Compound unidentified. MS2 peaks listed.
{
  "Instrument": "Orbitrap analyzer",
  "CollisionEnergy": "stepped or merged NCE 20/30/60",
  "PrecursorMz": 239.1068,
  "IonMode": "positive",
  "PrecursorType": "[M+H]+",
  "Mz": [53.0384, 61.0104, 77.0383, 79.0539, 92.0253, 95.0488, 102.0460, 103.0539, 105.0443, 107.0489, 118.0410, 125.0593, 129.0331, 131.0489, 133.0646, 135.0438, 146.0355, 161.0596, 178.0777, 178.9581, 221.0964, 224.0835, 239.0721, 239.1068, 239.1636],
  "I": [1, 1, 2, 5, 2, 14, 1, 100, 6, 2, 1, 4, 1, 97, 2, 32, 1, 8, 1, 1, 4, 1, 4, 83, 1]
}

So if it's [M+H]+, the molecule itself is 239.1068 - 1.0073 = 238.0995 Da.
10 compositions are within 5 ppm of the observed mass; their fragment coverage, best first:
C16H14O2 +0.6 ppm, 97%
C13H15FO3 -4.2 ppm, 97%
C7H16FN4O2P +0.1 ppm, 96%
C6H12F2N6O2 +2.3 ppm, 96%
Result: C16H14O2 (+0.6 ppm, RDBE 10). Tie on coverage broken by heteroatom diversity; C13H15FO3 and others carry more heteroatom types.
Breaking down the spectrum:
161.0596 C10H9O2+, loss of benzene (C6H6)
135.0438 C8H7O2+, loss of C8H8; methylenedioxybenzyl or methoxybenzoyl
131.0489 C9H7O+, loss of C7H8O
103.0539 C8H7+, loss of C8H8O2
95.0488 C6H7O+, loss of C10H8O
Explained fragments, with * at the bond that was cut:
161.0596 *C=CC(=O)c1ccc(OC)cc1
135.0438 *C(=O)c1ccc(OC)cc1
131.0489 *C(=O)C=Cc1ccccc1
103.0539 *C=Cc1ccccc1
Thus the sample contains 4'-Methoxychalcone (C16H14O2), drawn as C(=O)(C=Cc1ccccc1)c1ccc(OC)cc1.
